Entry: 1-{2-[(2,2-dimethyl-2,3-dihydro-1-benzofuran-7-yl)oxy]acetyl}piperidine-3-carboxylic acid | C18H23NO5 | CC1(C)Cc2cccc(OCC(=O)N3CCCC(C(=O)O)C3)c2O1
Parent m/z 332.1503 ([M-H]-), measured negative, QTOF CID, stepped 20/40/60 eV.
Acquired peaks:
108.0223 = 8 (C6H4O2-), 119.0509 = 4 (C8H7O-), 128.0722 = 21 (C6H10NO2-), 148.0534 = 4 (C9H8O2-), 162.0920 = 4 (C10H12NO-), 163.0766 = 100 (C10H11O2-), 188.1082 = 4 (C12H14NO-), 220.0969 = 3 (C12H14NO3-), 230.1189 = 12 (C14H16NO2-), 230.1553 = 8 (C15H20NO-), 332.1509 = 69 (C18H22NO5-)
